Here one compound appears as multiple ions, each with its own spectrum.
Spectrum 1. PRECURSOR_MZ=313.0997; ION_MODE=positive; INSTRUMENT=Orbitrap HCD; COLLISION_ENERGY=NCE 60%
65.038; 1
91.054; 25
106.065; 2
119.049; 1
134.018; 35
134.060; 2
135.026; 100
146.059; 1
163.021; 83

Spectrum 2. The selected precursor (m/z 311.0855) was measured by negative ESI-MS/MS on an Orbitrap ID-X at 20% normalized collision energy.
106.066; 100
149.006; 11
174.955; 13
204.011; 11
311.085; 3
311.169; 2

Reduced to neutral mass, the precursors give 312.0924 from 313.0997 as [M+H]+; 312.0928 from 311.0855 as [M-H]-.
formula	C17H16N2O2S
fragments	from the [M-H]- precursor, 204.011 C10H6NO2S-; 149.006 C8H5OS-; 106.066 C7H8N-
smiles	Cc1ccccc1NC(=O)NCc1cc(-c2ccoc2)cs1
